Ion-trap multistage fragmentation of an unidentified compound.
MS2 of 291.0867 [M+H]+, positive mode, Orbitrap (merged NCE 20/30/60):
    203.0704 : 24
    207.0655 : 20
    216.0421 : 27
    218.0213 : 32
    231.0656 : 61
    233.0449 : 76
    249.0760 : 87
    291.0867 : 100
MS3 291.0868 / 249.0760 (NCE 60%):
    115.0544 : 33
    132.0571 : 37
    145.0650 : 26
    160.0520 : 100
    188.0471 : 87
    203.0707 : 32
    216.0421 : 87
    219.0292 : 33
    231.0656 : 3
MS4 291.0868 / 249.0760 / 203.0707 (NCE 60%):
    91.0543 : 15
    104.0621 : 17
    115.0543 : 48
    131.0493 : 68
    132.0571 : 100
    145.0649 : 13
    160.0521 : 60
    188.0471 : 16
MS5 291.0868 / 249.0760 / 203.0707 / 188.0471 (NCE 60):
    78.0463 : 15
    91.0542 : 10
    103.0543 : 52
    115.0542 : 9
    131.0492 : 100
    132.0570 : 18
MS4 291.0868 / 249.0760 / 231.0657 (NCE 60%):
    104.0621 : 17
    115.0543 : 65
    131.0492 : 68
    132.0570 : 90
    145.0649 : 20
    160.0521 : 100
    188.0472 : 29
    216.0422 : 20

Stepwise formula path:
C15H15O6+, minus C2H2O gives C13H13O5+, minus CH2O2 gives C12H11O3+, minus CH3 gives C11H8O3+
C15H15O6+, minus C2H2O gives C13H13O5+, minus H2O gives C13H11O4+
- What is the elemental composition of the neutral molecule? C15H14O6
- NPClassifier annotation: Polyketides > Naphthalenes
- Proposed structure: COc1cc(O)cc2cc3c(c(O)c12)C(=O)CC(C)(O)O3
- Record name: O8-Demethylfonsecin B
- Organisms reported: Aspergillus carbonarius, Aspergillus tubingensis, Aspergillus niger and others
